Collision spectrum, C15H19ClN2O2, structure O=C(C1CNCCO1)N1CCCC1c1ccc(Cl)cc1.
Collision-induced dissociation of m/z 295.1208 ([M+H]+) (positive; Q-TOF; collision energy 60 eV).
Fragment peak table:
Large [above 30% of base peak]: 86.0604 130.0781 129.0707 125.0163 115.0549 128.0625
Medium [5-30%]: 127.0550
Collision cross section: 169.7
